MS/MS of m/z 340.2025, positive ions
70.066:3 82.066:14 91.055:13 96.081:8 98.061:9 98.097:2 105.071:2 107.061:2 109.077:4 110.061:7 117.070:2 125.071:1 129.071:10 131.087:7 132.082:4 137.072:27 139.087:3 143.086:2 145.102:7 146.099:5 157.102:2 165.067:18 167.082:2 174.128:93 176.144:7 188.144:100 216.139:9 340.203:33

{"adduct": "[M+H]+", "candidate_formulas": "C20H25N3O2 (+1.6 ppm), C10H23F2N9O2 (+2.8 ppm), C18H30NO3P (-3.3 ppm); 29 CHNOPSFCl formulas within 10 ppm", "formula": "C20H25N3O2", "precursor_ion": "C20H26N3O2+", "fragments": "188.144 C13H18N+, 174.128 C12H16N+, 137.072 C7H9N2O+", "smiles": "C1CC(Cc2ccccc2)CCN1C(=O)Cn1cnc(C)c(C)c1=O", "instrument": "Bruker timsTOF Pro 2", "collision_energy": "40 eV", "ccs": "192.6"}
